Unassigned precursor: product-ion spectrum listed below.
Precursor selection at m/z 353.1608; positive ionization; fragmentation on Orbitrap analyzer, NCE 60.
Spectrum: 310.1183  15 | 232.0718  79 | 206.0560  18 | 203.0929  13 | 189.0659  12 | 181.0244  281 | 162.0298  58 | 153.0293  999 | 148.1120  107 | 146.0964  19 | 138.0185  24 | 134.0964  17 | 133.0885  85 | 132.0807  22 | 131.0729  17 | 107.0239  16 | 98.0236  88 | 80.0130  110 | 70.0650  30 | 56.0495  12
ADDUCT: [M+H]+
NEUTRAL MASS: 352.1535
PRECURSOR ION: C19H21N4O3+
FORMULA: C19H20N4O3
RDBE: 12
GROUPS: amide; aniline nitrogen; benzene ring; pyridine; piperazine
SMILES: C1CN(C(=O)c2ccc3oc(=O)[nH]c3n2)CCN1c1cccc(C)c1C
